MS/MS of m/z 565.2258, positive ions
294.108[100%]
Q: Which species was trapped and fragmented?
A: [2M+Na]+
Q: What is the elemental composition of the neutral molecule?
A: C12H13N7O
Q: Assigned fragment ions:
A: 294.108 C12H13N7NaO+
Q: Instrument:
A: Bruker timsTOF Pro 2
Q: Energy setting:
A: 20 eV
Q: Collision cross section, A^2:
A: 245.4
